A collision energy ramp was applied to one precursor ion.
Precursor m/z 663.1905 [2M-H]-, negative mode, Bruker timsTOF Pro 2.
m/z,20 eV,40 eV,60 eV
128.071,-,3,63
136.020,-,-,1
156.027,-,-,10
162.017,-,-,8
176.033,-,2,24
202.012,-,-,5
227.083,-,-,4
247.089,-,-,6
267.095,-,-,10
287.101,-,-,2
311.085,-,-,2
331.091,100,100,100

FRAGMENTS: 331.091 C14H14F3N2O4-; 176.033 C7H5F3NO-; 156.027 C7H4F2NO-; 128.071 C6H10NO2-
FORMULA: C14H15F3N2O4
SMILES: O=C(O)C1CCN(C(=O)Cn2cccc(C(F)(F)F)c2=O)CC1
